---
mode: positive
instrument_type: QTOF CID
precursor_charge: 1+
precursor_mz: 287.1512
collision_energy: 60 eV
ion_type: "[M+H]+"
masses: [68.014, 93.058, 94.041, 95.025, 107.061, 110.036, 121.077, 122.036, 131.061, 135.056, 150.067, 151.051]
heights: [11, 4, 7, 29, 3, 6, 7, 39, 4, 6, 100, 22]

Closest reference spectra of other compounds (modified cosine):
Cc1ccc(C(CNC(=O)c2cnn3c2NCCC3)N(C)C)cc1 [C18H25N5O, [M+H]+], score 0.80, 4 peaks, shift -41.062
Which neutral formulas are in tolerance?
C10H21F3N4S (+0.1 ppm), C8H18N10S (+0.9 ppm), C15H18N4O2 (+3.3 ppm), C10H18F4N4O (+7.9 ppm); 22 CHNOPSFCl formulas within 10 ppm
Give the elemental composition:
C15H18N4O2
For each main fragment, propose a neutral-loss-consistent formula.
150.067 C7H8N3O+; 122.036 C5H4N3O+; 95.025 C4H3N2O+
Give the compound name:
N-ethyl-N-(2-methylpyridin-3-yl)-5H,6H,7H-pyrazolo[3,2-b][1,3]oxazine-2-carboxamide
What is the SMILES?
CCN(C(=O)c1cc2n(n1)CCCO2)c1cccnc1C
